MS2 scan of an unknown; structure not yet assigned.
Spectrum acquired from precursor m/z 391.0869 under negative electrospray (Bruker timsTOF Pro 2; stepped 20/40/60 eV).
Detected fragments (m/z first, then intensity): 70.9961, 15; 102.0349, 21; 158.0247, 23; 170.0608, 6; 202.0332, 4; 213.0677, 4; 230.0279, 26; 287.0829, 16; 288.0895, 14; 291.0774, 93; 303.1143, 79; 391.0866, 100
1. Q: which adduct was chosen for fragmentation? [M-H]-
2. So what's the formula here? C20H16N4O3S
3. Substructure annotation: amide; benzene ring; furan
4. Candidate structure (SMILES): Cc1ccc(NC(=O)c2oc3ccccc3c2NC(=O)c2snnc2C)cc1
5. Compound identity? 4-methyl-N-{2-[(4-methylphenyl)carbamoyl]-1-benzofuran-3-yl}-1,2,3-thiadiazole-5-carboxamide
